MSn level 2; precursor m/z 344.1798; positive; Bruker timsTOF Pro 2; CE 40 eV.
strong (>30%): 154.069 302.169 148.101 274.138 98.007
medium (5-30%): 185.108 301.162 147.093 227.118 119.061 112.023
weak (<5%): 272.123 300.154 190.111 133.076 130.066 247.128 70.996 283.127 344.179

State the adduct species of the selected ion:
[M+H]+
Formula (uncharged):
C19H25N3OS
Write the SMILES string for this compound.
CC(=O)N1CCCN(Cc2csc(C(C)(C)C)n2)c2ccccc21
